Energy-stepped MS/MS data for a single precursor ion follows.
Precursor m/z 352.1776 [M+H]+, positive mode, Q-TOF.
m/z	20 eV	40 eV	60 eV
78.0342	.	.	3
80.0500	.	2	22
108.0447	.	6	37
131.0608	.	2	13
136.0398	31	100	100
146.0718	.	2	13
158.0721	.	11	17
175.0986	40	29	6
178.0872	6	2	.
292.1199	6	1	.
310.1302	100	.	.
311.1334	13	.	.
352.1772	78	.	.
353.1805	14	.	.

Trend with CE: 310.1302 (C16H16N5O2+) dominant early, 136.0398 (C7H6NO2+) dominant late.
Question: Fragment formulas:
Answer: 310.1302 C16H16N5O2+; 175.0986 C9H11N4+; 158.0721 C9H8N3+; 146.0718 C8H8N3+; 136.0398 C7H6NO2+; 131.0608 C8H7N2+; 108.0447 C6H6NO+; 80.0500 C5H6N+
Question: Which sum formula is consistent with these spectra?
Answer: C19H21N5O2
Question: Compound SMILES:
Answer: CCCOc1nc(C)ccc1C(=O)NCc1ccnc(-n2cccn2)c1
